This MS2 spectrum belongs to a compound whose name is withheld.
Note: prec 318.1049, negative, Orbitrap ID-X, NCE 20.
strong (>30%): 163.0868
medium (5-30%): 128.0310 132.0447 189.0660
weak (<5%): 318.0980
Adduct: [M-H]-
Neutral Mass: 319.1132
Precursor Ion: C16H14F2N3O2-
Fragments: 189.0660 C10H9N2O2-; 163.0868 C9H11N2O-; 132.0447 C8H6NO-; 128.0310 C6H4F2N-
Formula: C16H15F2N3O2
Rdbe: 10
Smiles: CNC(=O)Cc1ccc(NC(=O)Nc2c(F)cccc2F)cc1
